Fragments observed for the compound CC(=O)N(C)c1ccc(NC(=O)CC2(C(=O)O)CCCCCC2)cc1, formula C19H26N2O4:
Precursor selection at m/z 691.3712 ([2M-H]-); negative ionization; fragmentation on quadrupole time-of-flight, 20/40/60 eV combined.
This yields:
# low (≤ 5 %)
301.192 [C18H25N2O2-]; 148.065 [C8H8N2O-]
# mid (5–30 %)
163.088 [C9H11N2O-]; 181.087 [C10H13O3-]; 327.173 [C19H23N2O3-]
# high (> 30 %)
345.184 [C19H25N2O4-]
CCS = 270.4
